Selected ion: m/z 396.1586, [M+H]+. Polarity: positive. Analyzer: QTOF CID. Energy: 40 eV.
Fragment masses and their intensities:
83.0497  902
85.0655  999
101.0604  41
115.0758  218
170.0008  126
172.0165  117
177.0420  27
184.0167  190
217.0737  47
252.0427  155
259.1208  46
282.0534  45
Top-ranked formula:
C20H26ClNO5
Which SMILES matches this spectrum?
COC(C(=O)N(c1cc2c(cc1Cl)OCO2)C1CCCCC1)C1CCOC1
